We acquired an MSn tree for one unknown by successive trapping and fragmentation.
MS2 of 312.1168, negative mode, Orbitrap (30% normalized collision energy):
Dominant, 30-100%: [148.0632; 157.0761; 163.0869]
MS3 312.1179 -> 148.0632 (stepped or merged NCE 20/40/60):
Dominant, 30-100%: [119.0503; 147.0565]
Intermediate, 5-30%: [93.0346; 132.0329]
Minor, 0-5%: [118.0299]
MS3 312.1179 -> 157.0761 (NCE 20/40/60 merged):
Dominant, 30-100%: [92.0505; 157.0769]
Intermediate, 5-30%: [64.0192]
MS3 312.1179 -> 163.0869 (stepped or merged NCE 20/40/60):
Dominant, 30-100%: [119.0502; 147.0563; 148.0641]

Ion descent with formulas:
C17H18N3OS- -(C9H10NS)-> C8H8N2O-
C17H18N3OS- -(C8H7NS)-> C9H11N2O-
adduct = [M-H]-
formula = C17H19N3OS
smiles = COc1ccc(C(C)=NNC(=S)Nc2cccc(C)c2)cc1
